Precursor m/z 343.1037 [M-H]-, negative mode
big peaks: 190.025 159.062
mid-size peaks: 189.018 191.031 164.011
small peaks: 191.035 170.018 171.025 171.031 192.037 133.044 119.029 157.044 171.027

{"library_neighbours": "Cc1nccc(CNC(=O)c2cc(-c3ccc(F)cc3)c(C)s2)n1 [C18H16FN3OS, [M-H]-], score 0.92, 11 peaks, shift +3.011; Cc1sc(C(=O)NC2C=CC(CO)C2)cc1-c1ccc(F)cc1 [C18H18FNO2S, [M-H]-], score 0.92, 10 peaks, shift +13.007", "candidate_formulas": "C18H23Cl2FO (-0.1 ppm), C17H17FN4OS (+0.8 ppm), C19H20O4S (+8.0 ppm); 81 CHNOPSFCl formulas within 10 ppm", "formula": "C17H17FN4OS", "precursor_ion": "C17H16FN4OS-", "fragments": "190.025 C11H7FS-; 189.018 C11H6FS-", "smiles": "Cc1sc(C(=O)NCc2nnc(C)n2C)cc1-c1ccc(F)cc1", "instrument": "Bruker timsTOF Pro 2", "collision_energy": "60 eV", "ccs": "190.4"}
